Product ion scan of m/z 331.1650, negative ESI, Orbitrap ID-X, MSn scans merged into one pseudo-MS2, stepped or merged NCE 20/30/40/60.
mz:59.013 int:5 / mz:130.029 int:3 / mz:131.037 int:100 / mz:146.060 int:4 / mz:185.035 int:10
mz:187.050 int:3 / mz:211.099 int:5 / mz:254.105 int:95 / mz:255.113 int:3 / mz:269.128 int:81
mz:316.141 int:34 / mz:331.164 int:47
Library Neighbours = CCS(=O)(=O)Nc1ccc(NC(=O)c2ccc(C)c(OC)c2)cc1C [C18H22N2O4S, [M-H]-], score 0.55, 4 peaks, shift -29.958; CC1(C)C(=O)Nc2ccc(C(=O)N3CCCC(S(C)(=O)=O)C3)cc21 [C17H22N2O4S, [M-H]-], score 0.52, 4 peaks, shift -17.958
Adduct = [M-H]-
Candidate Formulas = C18H24N2O4 (-4.0 ppm), C9H26FN6O4P (-4.3 ppm), C10H26ClFN6O3 (-4.9 ppm); 19 CHNOPSFCl formulas within 5 ppm
Formula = C18H24N2O4
Fragments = 316.141 C17H20N2O4-, 269.128 C16H17N2O2-, 254.105 C15H14N2O2-, 185.035 C10H5N2O2-, 131.037 C8H5NO-
Smiles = O(CCO)C1(CNC(=O)c2cc3ccc(OC)cc3[nH]2)CCCC1
